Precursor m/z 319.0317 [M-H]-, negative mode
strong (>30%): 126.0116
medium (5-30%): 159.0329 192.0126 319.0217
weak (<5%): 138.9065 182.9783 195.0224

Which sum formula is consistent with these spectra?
C15H13ClN2O2S
Determine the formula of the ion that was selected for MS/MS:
C15H12ClN2O2S-
Peak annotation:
192.0126 C9H6NO2S-, 182.9783 C7H4ClN2S-, 126.0116 C6H5ClN-
Which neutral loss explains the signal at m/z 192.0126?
C6H6ClN
Canonical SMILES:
S=C(NCc1ccc2c(c1)OCO2)Nc1ccc(Cl)cc1
MS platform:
Orbitrap ID-X
Energy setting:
NCE 30%
